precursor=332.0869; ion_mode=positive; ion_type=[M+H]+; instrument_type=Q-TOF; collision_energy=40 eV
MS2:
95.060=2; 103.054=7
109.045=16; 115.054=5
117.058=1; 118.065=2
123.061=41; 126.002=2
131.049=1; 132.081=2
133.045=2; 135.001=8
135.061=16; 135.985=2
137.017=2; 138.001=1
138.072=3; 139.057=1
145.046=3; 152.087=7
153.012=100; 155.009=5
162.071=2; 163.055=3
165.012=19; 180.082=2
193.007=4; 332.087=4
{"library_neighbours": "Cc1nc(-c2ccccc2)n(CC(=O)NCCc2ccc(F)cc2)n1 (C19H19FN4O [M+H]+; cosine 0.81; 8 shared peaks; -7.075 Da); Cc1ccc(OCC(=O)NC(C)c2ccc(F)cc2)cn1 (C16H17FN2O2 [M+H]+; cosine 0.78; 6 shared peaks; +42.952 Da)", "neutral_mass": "331.0791", "candidate_formulas": "C16H14FN3O2S (+1.7 ppm), C11H9N9O4 (+5.7 ppm), C16H11F2N3O3 (+8.4 ppm); 73 CHNOPSFCl formulas within 10 ppm", "formula": "C16H14FN3O2S", "precursor_ion": "C16H15FN3O2S+", "diagnostic_ions": "109.045 = fluorobenzyl", "smiles": "c1(CCNC(=O)Cn2cnc3ccsc3c2=O)ccc(F)cc1"}
